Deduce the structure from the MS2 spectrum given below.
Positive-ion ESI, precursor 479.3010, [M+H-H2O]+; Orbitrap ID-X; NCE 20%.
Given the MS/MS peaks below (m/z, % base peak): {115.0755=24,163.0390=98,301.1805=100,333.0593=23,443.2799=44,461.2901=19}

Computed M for [M+H-H2O]+: 479.3010 + 17.0033 = 496.3043
57 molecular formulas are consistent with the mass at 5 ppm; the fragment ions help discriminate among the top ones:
C16H40F4N10OS -0.1 ppm, 64%
C26H42F2N4OS -0.9 ppm, 64%
C28H40N4O4 -1.3 ppm, 72%
C27H44O8 +1.3 ppm, 78%
C27H44O8 is favoured by the fragmentation data (+1.3 ppm; RDBE 6).
Subformula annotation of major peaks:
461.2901 C27H41O6+, loss of water (H2O)
443.2799 C27H39O5+, loss of two waters (H4O2)
301.1805 C19H25O3+, loss of C8H18O4
115.0755 C6H11O2+, loss of C21H32O5
Output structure CC(O)(CO)CCC(O)C(C)(O)C1CCC2(O)C3=CC(=O)C4CC(O)C(O)CC4(C)C3CCC12C, formula C27H44O8.
Stereo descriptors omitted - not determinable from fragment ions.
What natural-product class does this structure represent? Terpenoids / Steroids
